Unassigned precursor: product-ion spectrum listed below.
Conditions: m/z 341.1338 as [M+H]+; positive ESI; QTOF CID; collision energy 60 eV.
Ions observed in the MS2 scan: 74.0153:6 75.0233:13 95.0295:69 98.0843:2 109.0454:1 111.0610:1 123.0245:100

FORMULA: C16H21FN2O3S
SMILES: C1CN(S(=O)(=O)C2(C)CC2)CCCN1C(=O)c1ccccc1F
